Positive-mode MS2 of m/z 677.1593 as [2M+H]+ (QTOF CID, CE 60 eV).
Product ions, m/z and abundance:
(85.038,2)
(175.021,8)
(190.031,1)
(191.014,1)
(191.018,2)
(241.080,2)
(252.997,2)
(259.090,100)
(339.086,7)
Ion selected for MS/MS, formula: C30H37N4O6S4+. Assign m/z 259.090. C14H15N2OS+. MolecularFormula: C15H18N2O3S2. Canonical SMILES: C(c1c(C(=O)N2CCC(N)C2)sc2ccccc12)S(C)(=O)=O.
